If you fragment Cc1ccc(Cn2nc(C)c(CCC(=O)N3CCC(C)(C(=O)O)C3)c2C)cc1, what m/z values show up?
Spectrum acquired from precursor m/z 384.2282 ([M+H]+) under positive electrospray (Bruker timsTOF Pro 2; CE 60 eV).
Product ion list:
- tall (over 30%): 105.070 [C8H9+]
- medium (5 to 30%): 77.040 [C6H5+] 79.055 [C6H7+] 103.055 [C8H7+]
- short (up to 5%): 109.077 [C6H9N2+]
CCS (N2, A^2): 193.5
